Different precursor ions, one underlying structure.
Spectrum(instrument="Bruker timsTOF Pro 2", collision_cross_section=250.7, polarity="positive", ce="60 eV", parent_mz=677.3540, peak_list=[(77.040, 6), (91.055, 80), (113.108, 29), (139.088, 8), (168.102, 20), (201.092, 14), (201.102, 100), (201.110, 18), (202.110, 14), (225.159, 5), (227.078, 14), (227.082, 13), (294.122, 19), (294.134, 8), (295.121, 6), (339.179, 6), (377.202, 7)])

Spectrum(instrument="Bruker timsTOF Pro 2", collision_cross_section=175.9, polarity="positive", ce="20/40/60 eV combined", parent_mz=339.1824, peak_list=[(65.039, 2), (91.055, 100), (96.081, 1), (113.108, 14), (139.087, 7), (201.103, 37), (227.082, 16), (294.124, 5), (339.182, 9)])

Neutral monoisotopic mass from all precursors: 338.1734 from 677.3540 as [2M+H]+; 338.1751 from 339.1824 as [M+H]+.
FORMULA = C19H22N4O2
FRAGMENTS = from the [M+H]+ precursor, 227.082 C13H11N2O2+, 201.103 C12H13N2O+, 139.087 C7H11N2O+, 113.108 C6H13N2+, 91.055 C7H7+
SMILES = N(CC#CCN(C)C)C(=O)Nc1cccn(Cc2ccccc2)c1=O
